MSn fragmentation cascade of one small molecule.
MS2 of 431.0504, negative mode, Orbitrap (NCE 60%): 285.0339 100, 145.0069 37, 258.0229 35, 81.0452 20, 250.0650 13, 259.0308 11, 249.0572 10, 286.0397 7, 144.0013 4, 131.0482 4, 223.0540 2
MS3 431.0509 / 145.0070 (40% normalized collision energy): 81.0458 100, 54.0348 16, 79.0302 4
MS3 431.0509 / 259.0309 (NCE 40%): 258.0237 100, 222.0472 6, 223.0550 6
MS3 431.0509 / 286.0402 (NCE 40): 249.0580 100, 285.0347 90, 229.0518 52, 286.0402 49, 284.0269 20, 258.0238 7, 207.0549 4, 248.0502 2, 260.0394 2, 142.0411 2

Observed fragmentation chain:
C18H13ClFN6O2S-, minus C14H8ClFN4 gives C4H5N2O2S-
C18H13ClFN6O2S-, minus C6H5ClFN gives C12H8N5O2S-
Q: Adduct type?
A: [M-H]-
Q: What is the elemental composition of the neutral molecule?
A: C18H14ClFN6O2S
Q: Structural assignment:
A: Cn1cc(S(=O)(=O)Nc2nc3ccccc3nc2Nc2ccc(F)c(Cl)c2)cn1
